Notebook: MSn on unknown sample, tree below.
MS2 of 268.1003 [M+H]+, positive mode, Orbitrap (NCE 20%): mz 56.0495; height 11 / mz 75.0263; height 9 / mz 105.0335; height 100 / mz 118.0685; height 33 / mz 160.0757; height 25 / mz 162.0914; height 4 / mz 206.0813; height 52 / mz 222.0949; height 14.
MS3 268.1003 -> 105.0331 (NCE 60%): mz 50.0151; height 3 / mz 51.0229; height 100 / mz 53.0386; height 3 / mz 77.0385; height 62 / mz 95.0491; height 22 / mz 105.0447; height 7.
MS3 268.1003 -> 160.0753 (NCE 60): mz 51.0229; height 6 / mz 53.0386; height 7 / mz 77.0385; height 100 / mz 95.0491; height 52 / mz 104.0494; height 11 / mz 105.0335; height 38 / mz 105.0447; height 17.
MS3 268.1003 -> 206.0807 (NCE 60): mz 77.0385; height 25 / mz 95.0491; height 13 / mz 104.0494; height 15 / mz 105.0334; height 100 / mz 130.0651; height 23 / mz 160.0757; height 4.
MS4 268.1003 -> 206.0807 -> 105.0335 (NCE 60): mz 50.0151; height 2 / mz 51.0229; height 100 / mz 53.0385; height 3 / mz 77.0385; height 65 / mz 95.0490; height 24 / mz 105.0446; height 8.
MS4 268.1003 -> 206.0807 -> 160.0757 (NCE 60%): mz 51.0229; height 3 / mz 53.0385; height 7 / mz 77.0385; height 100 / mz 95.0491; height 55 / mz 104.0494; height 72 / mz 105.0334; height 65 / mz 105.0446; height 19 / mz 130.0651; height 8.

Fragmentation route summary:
C13H18NO3S+ -(C6H13NO2S)-> C7H5O+
C13H18NO3S+ -(C3H8O2S)-> C10H10NO+
C13H18NO3S+ -(C2H6S)-> C11H12NO3+ -(C4H7NO2)-> C7H5O+
C13H18NO3S+ -(C2H6S)-> C11H12NO3+ -(CH2O2)-> C10H10NO+
{"formula": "C13H17NO3S", "smiles": "c1cccc(C(=O)NC(CCSCC)C(=O)O)c1"}
